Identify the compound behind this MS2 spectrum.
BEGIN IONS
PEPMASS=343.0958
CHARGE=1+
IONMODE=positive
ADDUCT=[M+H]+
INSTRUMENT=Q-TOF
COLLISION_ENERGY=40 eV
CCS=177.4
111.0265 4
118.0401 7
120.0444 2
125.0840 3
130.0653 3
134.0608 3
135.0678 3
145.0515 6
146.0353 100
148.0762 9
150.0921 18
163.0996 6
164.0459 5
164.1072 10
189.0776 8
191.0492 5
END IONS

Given [M+H]+, one obtains M = 343.0958 - 1.0073 = 342.0885 Da.
Of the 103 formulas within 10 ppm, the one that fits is C17H15ClN4O2 (+0.5 ppm, RDBE 12).
So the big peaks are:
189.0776 C9H9N4O+, loss of C8H7ClO
164.1072 C10H14NO+, loss of C7H2ClN3O
148.0762 C9H10NO+, loss of C8H6ClN3O
146.0353 C7H4N3O+, loss of C10H12ClNO
145.0515 C7H5N4+, loss of C10H11ClO2
118.0401 C6H4N3+, loss of C11H12ClNO2
Matched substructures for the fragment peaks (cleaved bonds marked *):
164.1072 *c1ccccc1C1CN(*)CCO1
146.0353 *C(=O)c1cn2cccnc2n1
118.0401 *c1cn2cccnc2n1
The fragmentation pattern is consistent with O=C(c1cn2cccnc2n1)N1CCOC(c2ccccc2Cl)C1, formula C17H15ClN4O2.
